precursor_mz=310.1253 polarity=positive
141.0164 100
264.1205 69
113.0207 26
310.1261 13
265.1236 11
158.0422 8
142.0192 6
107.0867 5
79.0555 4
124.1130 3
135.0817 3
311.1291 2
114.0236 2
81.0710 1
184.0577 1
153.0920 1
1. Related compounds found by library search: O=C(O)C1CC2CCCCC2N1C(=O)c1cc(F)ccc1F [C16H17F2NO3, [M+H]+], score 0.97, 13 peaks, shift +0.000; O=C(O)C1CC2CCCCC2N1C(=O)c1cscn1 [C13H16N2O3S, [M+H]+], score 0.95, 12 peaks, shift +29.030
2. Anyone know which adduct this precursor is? [M+H]+
3. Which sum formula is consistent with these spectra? C16H17F2NO3
4. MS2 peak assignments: 264.1205 C15H16F2NO+; 141.0164 C7H3F2O+; 113.0207 C6H3F2+
5. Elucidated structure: O=C(O)C1CC2CCCCC2N1C(=O)c1cccc(F)c1F
6. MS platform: Bruker timsTOF Pro 2
7. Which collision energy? 20/40/60 eV combined
8. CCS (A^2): 164.4
